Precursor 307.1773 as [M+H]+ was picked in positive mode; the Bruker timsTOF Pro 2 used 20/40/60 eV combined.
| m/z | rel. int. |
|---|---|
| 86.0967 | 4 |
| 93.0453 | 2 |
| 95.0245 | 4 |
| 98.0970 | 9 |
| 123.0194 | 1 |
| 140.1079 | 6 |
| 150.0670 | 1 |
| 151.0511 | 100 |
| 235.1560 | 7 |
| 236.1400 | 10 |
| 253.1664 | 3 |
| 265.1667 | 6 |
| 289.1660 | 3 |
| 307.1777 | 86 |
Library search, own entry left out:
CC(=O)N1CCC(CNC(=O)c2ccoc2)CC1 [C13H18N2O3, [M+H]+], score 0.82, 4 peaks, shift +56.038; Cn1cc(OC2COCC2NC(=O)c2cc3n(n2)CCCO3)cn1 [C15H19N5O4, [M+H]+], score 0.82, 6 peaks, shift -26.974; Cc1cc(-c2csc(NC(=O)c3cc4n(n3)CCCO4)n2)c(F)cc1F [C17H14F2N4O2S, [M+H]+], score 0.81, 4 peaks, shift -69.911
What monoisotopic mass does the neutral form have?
306.1692
Provide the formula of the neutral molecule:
C15H22N4O3
State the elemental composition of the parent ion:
C15H23N4O3+
Which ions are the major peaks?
265.1667 C13H21N4O2+; 235.1560 C12H19N4O+; 151.0511 C7H7N2O2+; 140.1079 C8H14NO+; 95.0245 C4H3N2O+
Suggested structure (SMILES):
O=C1CCN(C(=O)c2cc3n(n2)CCCO3)CCCCCN1
